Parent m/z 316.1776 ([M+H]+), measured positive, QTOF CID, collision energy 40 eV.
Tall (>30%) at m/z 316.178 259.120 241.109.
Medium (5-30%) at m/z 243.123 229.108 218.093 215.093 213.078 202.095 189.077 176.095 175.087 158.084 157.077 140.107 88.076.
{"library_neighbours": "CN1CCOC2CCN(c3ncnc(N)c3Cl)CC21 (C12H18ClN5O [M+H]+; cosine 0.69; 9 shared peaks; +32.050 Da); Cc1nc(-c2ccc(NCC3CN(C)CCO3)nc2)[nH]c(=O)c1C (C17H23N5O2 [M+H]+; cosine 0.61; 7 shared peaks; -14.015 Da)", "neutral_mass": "315.1695", "formula": "C16H21N5O2", "groups": "tertiary amine; pyridine; piperidine; morpholine", "smiles": "Cc1noc(-c2cccnc2N2CCC3OCCN(C)C3C2)n1"}
